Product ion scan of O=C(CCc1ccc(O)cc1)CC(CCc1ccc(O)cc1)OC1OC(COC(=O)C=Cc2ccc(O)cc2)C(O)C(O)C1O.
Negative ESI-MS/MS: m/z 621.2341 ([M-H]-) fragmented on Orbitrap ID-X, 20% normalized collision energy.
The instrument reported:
163.0399 11 C9H7O3-
177.0555 4 C10H9O3-
205.0499 15 C11H9O4-
235.0601 67 C12H11O5-
265.0703 100 C13H13O6-
295.1322 8 C19H19O3-
313.0704 6 C17H13O6-
325.0906 63 C15H17O8-
